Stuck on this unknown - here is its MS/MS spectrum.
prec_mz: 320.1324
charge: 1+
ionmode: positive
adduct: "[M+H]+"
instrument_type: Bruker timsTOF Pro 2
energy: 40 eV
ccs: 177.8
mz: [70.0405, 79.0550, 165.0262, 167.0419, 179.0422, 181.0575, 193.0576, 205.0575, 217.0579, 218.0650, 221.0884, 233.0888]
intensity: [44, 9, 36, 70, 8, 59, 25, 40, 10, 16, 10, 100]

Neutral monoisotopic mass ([M+H]+): 320.1324 - 1.0073 = 319.1251 Da
Within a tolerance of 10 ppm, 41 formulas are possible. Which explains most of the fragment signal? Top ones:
C10H21N7OS2 +0.7 ppm, 100%
C15H15F2N5O +2.1 ppm, 100%
C10H18FN7O2S +7.7 ppm, 100%
Fragment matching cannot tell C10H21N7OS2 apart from C15H15F2N5O; the correct formula is C15H15F2N5O (+2.1 ppm, RDBE 10).
Fragment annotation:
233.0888 C13H11F2N2+, loss of C2H5N3O
221.0884 C12H11F2N2+, loss of C3H5N3O
218.0650 C12H8F2N2+, loss of C3H8N3O
205.0575 C11H7F2N2+, loss of C4H9N3O
193.0576 C10H7F2N2+, loss of C5H9N3O
181.0575 C9H7F2N2+, loss of C6H9N3O
167.0419 C8H5F2N2+, loss of C7H11N3O
165.0262 C8H3F2N2+, loss of C7H13N3O
70.0405 C2H4N3+, loss of C13H12F2N2O
Putative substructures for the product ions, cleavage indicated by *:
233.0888 *CC1(*)CCCN(c2c(F)cc(C#N)cc2F)C1
221.0884 *C1(*)CCCN(c2c(F)cc(C#N)cc2F)C1
218.0650 *C1(*)CCCN(c2c(F)cc(C#N)cc2F)C1
205.0575 *CCCN(C*)c1c(F)cc(C#N)cc1F
The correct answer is 3,5-difluoro-4-{3-hydroxy-3-[(1H-1,2,3-triazol-1-yl)methyl]piperidin-1-yl}benzonitrile, C15H15F2N5O, SMILES N#Cc1cc(F)c(N2CCCC(O)(Cn3ccnn3)C2)c(F)c1.
